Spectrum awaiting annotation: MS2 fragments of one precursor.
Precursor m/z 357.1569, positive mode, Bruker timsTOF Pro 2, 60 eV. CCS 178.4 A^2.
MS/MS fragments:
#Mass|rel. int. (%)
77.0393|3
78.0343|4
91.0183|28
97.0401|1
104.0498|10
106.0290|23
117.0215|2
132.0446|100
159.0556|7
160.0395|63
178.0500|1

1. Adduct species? [M+H]+
2. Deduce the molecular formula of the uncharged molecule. C18H20N4O4
3. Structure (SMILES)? CCn1cc(OC2COCC2NC(=O)c2cccc3oc(C)nc23)cn1
